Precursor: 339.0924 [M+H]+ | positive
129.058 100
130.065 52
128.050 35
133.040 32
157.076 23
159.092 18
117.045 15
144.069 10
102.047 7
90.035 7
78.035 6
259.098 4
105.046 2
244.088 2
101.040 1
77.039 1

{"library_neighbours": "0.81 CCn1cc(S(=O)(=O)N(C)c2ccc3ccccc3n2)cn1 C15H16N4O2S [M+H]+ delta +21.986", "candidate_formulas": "C13H22O6S2 (-1.9 ppm), C17H14N4O2S (+4.1 ppm), C7H18ClF2N6O3P (+4.9 ppm), C14H24ClO3PS (-6.2 ppm), C11H19N2O8P (-8.2 ppm); 99 CHNOPSFCl formulas within 10 ppm", "formula": "C17H14N4O2S", "smiles": "CN(c1ccc2ccccc2n1)S(=O)(=O)c1c[nH]c2ncccc12", "instrument": "Bruker timsTOF Pro 2", "collision_energy": "60 eV"}
